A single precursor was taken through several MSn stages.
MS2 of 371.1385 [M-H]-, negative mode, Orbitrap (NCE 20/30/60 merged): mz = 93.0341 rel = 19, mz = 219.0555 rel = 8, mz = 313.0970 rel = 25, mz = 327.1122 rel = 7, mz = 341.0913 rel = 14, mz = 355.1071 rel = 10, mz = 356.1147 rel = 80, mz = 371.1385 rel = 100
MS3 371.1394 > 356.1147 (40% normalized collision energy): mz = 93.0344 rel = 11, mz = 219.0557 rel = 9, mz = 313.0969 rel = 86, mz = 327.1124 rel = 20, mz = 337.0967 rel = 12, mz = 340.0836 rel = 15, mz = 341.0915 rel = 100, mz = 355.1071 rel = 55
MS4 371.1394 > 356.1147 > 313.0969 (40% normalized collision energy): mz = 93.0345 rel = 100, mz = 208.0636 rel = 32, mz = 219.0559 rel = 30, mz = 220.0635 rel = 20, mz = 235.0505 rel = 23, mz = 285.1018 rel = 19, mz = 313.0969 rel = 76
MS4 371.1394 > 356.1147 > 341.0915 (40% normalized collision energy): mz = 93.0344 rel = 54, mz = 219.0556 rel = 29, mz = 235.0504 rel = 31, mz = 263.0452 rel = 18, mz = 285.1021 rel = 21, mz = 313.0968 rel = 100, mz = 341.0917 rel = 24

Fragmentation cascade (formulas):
C23H19N2O3- -(CH3)-> C22H16N2O3- -(C2H3O)-> C20H13N2O2-
C23H19N2O3- -(CH3)-> C22H16N2O3- -(CH3)-> C21H13N2O3-
{"formula": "C23H20N2O3", "class": "Diphenylethers", "smiles": "COc1cc2nccc(Nc3cccc(Oc4ccccc4)c3)c2cc1OC"}
